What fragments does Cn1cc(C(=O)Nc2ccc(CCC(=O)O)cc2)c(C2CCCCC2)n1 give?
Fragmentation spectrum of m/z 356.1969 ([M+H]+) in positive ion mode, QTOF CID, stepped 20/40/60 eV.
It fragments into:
tall, above 30% of base peak at m/z 356.1973 [C20H26N3O3+].
medium, 5-30% at m/z 109.0400 [C5H5N2O+] / 123.0557 [C6H7N2O+] / 173.1078 [C11H13N2+] / 191.1185 [C11H15N2O+] / 214.0978 [C12H12N3O+].
short, below 5% at m/z 82.0288 / 83.0604 [C4H7N2+] / 95.0607 [C5H7N2+] / 132.0770 / 165.1387 [C10H17N2+] / 296.1759 [C18H22N3O+].
Ion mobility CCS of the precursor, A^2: 188.1
